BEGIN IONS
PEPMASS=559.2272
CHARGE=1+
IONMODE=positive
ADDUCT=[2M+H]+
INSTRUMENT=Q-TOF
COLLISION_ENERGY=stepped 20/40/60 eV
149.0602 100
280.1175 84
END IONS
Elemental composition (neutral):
C14H17NO5
Ion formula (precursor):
C28H35N2O10+
Which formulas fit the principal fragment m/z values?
280.1175 C14H18NO5+, 149.0602 C9H9O2+
Proposed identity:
4-(4-methoxy-2-methylbenzoyl)morpholine-3-carboxylic acid
SMILES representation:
COc1ccc(C(=O)N2CCOCC2C(=O)O)c(C)c1
